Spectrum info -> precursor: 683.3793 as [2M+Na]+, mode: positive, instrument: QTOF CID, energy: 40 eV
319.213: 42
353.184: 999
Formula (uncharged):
C19H26N2O3
